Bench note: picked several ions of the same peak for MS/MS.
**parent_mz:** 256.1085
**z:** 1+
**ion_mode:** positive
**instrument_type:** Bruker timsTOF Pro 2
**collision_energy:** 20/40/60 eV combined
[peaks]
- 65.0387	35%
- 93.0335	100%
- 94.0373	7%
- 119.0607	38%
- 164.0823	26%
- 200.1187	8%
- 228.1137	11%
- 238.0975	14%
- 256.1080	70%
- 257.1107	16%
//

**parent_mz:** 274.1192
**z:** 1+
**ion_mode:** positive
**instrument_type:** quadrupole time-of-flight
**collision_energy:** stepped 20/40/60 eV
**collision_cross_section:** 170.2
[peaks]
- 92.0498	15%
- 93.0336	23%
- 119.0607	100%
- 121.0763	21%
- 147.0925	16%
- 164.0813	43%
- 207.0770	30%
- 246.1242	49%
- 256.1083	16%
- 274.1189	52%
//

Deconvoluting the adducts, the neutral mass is 273.1118 from 256.1085 as [M+H-H2O]+, 273.1119 from 274.1192 as [M+H]+.
formula: C14H15N3O3
fragments: from the [M+H-H2O]+ precursor, 238.0975 C14H12N3O+; 164.0823 C8H10N3O+; 119.0607 C7H7N2+; 93.0335 C6H5O+; 65.0387 C5H5+
name: rac-(1R,3S,4S)-3-(2-cyclopropylpyrimidine-4-amido)bicyclo[2.1.0]pentane-1-carboxylic acid
smiles: O=C(NC1CC2(C(=O)O)CC12)c1ccnc(C2CC2)n1
